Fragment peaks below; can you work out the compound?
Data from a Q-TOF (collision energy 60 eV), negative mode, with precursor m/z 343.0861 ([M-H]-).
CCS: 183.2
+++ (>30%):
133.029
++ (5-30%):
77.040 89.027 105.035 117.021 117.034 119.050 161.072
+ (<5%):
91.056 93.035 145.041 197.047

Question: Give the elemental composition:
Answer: C18H17ClN2O3
Question: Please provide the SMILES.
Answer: CN(C)C(=O)c1ccc(Cl)c(NC(=O)C2COc3ccccc32)c1
